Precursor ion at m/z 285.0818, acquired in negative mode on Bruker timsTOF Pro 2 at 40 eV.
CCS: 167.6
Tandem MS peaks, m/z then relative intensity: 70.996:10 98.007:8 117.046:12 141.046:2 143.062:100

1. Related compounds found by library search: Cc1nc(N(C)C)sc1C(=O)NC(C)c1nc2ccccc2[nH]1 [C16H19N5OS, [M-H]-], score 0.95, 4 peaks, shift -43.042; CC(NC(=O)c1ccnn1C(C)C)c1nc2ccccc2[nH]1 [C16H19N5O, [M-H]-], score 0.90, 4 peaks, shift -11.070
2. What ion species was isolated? [M-H]-
3. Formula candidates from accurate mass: C15H20Cl2O (-0.2 ppm), C14H14N4OS (+0.9 ppm), C13H16ClFN2O2 (+2.2 ppm), C11H12F6N2 (-4.9 ppm), C19H11FN2 (-5.4 ppm); 38 CHNOPSFCl formulas within 10 ppm
4. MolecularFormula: C14H14N4OS
5. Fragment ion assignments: 143.062 C9H7N2-, 117.046 C7H5N2-, 98.007 C4H4NS-
6. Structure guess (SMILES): Cc1ncsc1C(=O)NC(C)c1nc2ccccc2[nH]1
